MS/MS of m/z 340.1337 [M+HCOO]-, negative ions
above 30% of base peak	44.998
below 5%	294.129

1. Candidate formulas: C14H21N3O2S (+0.2 ppm), C14H18F5N (-1.5 ppm), C22H17N (-2.0 ppm), C11H22FN3O3S (-3.7 ppm); 10 CHNOPSFCl formulas within 5 ppm
2. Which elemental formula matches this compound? C14H21N3O2S
3. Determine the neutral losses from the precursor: CH2O2 (formic acid from the adduct) to 294.129
4. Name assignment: 1-(3-methyl-1,2-thiazole-4-carbonyl)-N-propylpiperidine-3-carboxamide
5. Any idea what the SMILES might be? CCCNC(=O)C1CCCN(C(=O)c2csnc2C)C1
6. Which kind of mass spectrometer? Orbitrap ID-X
7. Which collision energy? NCE 15/20/60 merged
